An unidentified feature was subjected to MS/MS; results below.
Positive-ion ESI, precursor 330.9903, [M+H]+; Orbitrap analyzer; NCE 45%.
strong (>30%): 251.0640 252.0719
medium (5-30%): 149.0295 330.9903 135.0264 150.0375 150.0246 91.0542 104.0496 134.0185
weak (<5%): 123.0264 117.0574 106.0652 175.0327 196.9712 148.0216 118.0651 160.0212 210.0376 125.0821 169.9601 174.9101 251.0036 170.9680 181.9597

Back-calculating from [M+H]+, 330.9903 - 1.0073 yields a neutral mass of 329.9830 Da.
Elemental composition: C15H11BrN2S, +1.2 ppm, RDBE 11.
Fragment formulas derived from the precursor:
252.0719 C15H12N2S+, loss of a bromine radical (Br)
251.0640 C15H11N2S+, loss of hydrogen bromide (BrH)
Solution: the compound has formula C15H11BrN2S and SMILES Brc1ccc(Nc2nc(-c3ccccc3)cs2)cc1.
